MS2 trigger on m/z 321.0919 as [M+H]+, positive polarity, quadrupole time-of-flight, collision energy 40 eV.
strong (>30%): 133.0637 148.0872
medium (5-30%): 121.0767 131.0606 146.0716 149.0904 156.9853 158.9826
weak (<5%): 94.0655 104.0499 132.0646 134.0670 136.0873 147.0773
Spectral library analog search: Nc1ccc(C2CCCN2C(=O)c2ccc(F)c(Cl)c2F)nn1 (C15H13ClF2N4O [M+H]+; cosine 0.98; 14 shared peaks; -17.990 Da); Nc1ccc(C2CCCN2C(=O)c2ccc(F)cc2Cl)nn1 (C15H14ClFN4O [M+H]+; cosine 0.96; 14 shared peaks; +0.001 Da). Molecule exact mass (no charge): 320.0840. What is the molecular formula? C15H14ClFN4O. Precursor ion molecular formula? C15H15ClFN4O+. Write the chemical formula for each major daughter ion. 156.9853 C7H3ClFO+, 148.0872 C8H10N3+, 146.0716 C8H8N3+, 131.0606 C8H7N2+. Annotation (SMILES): Nc1ccc(C2CCCN2C(=O)c2c(F)cccc2Cl)nn1.
